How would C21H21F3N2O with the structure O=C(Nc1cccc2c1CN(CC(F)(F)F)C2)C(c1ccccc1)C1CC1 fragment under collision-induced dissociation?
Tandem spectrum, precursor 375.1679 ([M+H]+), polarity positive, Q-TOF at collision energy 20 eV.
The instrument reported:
mz_array = [91.0551, 131.0855, 133.1014, 215.0801, 222.0915, 243.0630, 243.0734, 243.0795, 264.1330, 264.1394, 373.1537, 375.1691]
intensity_array = [0.18, 0.04, 0.15, 0.04, 0.05, 0.03, 0.17, 0.06, 0.03, 0.23, 0.07, 1.00]
